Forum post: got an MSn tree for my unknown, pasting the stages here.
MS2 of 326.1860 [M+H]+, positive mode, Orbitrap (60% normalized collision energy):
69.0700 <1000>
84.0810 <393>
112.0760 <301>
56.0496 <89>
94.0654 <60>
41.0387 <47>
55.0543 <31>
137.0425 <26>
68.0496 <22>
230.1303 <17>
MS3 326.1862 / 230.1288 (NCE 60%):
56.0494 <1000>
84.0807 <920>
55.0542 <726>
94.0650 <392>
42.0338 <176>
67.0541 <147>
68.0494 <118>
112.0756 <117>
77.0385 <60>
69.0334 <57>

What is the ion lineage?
C19H24N3O2+, minus C6H8O gives C13H16N3O+
{"formula": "C19H23N3O2", "smiles": "O=C(C1CCCC1)N1CCC(c2noc(-c3ccccc3)n2)CC1", "name": "1-CYCLOPENTANECARBONYL-4-(5-PHENYL-1,2,4-OXADIAZOL-3-YL)PIPERIDINE"}
